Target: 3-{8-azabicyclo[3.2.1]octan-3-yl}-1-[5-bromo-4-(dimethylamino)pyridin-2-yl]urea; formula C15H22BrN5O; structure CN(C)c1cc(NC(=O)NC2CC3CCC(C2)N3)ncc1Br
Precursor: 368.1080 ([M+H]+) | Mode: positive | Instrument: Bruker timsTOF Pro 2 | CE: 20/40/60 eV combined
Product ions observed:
82.0659 5 C5H8N+
93.0699 4 C7H9+
94.0532 4 C5H6N2+
110.0969 15 C7H12N+
119.0622 11 C7H7N2+
120.0677 11 C7H8N2+
122.0719 16 C6H8N3+
136.0882 8 C7H10N3+
148.0512 6
153.1027 34 C8H13N2O+
198.9866 4 C7H8BrN2+
216.0139 94 C7H11BrN3+
241.9929 70 C8H9BrN3O+
259.0196 17 C8H12BrN4O+
368.1084 100 C15H23BrN5O+
Ion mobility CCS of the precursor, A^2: 185.6
